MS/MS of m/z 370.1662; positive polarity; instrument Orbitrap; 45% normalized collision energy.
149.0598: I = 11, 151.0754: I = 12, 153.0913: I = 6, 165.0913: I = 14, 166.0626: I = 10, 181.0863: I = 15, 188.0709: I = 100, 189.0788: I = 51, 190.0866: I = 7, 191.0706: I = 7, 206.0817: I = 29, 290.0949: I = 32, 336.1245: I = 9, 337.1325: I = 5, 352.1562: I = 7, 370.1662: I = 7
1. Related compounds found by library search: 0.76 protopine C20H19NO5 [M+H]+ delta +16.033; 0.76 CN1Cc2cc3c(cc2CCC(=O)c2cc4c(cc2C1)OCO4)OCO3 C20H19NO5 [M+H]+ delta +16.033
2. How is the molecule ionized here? [M+H]+
3. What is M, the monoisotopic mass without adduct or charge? 369.1576
4. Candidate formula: C21H23NO5
5. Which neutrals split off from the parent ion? H2O (water) to 352.1562
6. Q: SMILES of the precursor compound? C1c2c(ccc(OC)c2OC)CC(=O)c2cc3c(cc2CCN1C)OCO3
7. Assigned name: Allocryptopine
8. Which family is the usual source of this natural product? Papaveraceae
